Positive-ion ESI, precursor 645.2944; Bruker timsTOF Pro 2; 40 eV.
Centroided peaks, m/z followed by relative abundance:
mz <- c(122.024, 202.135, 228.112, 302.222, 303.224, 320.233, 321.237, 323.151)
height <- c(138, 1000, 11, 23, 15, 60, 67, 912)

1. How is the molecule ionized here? [2M+H]+
2. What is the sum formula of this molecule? C18H18N4O2
3. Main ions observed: 323.151 C18H19N4O2+; 202.135 C12H16N3+; 122.024 C6H4NO2+
4. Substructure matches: amide, aniline nitrogen, nitrile, benzene ring, pyridine
5. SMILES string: N#Cc1ccccc1N1CCCN(C(=O)c2ccc(O)nc2)CC1
